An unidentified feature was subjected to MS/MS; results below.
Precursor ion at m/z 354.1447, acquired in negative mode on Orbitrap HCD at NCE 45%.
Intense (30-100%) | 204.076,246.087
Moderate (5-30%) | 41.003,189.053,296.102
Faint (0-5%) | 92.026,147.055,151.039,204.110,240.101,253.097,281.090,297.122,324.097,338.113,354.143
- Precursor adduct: [M-H]-
- What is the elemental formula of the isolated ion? C19H20N3O4-
- Which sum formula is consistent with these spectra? C19H21N3O4
- From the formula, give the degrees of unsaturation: 11
- Give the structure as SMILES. COc1ccc(C2=C(C(C)=O)C(C)Nc3c2c(=O)n(C)c(=O)n3C)cc1
